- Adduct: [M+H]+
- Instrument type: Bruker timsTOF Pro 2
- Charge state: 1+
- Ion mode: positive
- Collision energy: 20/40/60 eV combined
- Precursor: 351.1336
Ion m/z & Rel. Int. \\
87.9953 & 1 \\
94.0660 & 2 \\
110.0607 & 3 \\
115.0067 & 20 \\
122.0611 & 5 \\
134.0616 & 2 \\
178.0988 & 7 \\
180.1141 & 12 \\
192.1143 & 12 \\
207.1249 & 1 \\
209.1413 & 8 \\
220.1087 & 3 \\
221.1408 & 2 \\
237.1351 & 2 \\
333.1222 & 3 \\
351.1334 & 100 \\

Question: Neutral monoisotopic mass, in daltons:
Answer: 350.1258
Question: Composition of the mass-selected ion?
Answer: C15H20ClN6O2+
Question: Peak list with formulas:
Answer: 220.1087 C11H14N3O2+, 209.1413 C10H17N4O+, 115.0067 C4H4ClN2+
Question: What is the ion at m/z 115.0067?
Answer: C4H4ClN2+
Question: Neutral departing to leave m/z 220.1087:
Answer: C4H6ClN3
Question: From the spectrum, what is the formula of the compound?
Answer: C15H19ClN6O2
Question: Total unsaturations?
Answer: 9
Question: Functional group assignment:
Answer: amide; phenol; aniline nitrogen; pyrrolidine; pyrazole; pyrimidine; aryl chloride
Question: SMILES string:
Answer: CN(C)c1nc(O)cc(C2CCN(C(=O)Cn3cc(Cl)cn3)C2)n1
